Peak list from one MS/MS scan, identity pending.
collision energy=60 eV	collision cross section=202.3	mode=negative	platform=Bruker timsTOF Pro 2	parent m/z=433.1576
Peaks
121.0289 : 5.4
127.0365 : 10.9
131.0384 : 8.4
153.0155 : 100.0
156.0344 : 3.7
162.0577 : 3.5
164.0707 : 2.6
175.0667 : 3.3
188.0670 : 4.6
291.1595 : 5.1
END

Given [M+HCOO]-, one obtains M = 433.1576 - 44.9982 = 388.1594 Da.
formula_candidates=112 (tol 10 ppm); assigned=C21H22F2N2O3; error=-1.2 ppm; rdbe=11
Candidate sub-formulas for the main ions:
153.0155 C8H3F2O-, loss of C14H20N2O4
127.0365 C7H5F2-, loss of C15H18N2O5
The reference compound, C1CN(C(=O)Cc2ccc(F)c(F)c2)CCN1C(=O)c1ccc(C)c(OC)c1, has the formula C21H22F2N2O3.
